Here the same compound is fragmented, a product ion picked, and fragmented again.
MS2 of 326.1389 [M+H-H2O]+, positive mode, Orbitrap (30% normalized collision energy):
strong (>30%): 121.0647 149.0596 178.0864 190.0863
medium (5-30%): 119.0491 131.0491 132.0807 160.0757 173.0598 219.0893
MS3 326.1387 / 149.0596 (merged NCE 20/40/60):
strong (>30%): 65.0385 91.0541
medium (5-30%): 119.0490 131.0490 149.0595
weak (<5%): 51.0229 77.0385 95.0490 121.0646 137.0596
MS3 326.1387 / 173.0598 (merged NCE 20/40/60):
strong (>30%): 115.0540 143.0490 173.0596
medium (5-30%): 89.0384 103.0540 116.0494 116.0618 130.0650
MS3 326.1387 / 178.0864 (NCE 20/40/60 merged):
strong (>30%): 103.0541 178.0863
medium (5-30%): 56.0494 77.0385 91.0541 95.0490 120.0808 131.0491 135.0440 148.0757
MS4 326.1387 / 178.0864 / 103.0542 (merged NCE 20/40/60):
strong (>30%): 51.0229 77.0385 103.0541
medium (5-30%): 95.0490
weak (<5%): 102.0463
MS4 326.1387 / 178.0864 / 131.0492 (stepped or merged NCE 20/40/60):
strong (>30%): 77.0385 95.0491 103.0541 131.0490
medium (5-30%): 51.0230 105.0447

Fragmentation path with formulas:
C19H20NO4+, minus C10H11NO2 gives C9H9O2+
C19H20NO4+, minus C8H11NO2 gives C11H9O2+
C19H20NO4+, minus C9H8O2 gives C10H12NO2+, minus C2H5NO2 gives C8H7+
C19H20NO4+, minus C9H8O2 gives C10H12NO2+, minus CH5NO gives C9H7O+
1. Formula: C19H21NO5
2. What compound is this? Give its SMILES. Cc1ccccc1OCC(=O)NCC(C)(O)c1ccc2c(c1)OCO2
